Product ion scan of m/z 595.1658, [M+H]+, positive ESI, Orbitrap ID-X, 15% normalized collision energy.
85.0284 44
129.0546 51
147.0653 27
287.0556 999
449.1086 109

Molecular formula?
C27H30O15
Key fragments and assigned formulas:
449.1086 C21H21O11+, 287.0556 C15H11O6+, 129.0546 C6H9O3+
Identify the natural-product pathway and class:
Shikimates and Phenylpropanoids / Flavonoids / Flavonols
Putative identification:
3''-O-L-Rhamnopyranosylastragalin
Structure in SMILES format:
CC1OC(OC2C(O)C(CO)OC(Oc3c(-c4ccc(O)cc4)oc4cc(O)cc(O)c4c3=O)C2O)C(O)C(O)C1O
Known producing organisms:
Peltophorum pterocarpum, Justicia laevilinguis and 2 more
